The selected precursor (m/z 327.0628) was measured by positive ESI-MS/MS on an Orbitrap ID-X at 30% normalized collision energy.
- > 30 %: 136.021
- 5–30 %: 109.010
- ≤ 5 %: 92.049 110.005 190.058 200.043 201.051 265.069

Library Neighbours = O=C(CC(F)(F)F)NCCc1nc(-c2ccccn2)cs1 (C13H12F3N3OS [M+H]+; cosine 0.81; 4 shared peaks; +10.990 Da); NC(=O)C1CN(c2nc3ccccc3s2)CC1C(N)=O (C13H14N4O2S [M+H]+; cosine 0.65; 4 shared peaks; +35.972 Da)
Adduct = [M+H]+
Neutral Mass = 326.0561
Formula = C12H9F3N6S
Precursor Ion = C12H10F3N6S+
Smiles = c1ccsc1-n1cc(CNc2nccc(C(F)(F)F)n2)nn1
